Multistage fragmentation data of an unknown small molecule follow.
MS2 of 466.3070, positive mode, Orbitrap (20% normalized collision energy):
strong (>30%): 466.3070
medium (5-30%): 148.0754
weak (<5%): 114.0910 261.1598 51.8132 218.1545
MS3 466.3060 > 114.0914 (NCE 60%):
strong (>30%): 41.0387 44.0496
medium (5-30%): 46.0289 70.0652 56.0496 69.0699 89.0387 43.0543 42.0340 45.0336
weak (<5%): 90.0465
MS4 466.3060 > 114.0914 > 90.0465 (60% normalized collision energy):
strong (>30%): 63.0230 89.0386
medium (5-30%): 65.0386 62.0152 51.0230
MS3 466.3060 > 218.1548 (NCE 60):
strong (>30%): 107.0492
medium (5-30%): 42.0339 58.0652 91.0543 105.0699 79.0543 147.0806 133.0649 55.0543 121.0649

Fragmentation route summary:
C28H40N3O3+ -(C22H28N2O2)-> C6H12NO+
C28H40N3O3+ -(C14H20N2O2)-> C14H20NO+
Precursor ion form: [M+H]+
Deduce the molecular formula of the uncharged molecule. C28H39N3O3
SMILES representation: CC(C)C(CN1CCC(C)(c2cccc(O)c2)C(C)C1)NC(=O)C1Cc2ccc(O)cc2CN1
So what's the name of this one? JDTic
